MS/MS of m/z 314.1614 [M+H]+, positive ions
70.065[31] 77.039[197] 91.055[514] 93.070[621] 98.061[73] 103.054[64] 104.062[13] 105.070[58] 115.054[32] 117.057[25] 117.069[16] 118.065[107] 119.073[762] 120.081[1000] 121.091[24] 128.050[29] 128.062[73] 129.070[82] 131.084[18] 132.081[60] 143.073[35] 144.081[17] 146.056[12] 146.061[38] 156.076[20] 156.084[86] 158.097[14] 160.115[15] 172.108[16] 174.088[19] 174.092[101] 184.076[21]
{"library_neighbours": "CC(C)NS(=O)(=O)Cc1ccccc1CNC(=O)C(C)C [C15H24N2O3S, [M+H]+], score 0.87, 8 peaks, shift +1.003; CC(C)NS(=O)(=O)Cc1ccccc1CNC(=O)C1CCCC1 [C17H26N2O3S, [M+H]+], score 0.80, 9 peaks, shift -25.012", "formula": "C16H19N5O2", "fragments": "120.081 C8H10N+, 119.073 C8H9N+, 93.070 C7H9+, 91.055 C7H7+, 77.039 C6H5+", "smiles": "O=C1CCC(C(=O)NCc2ccc(Cn3cncn3)cc2)CN1", "instrument": "Bruker timsTOF Pro 2", "collision_energy": "60 eV", "ccs": "164.7"}
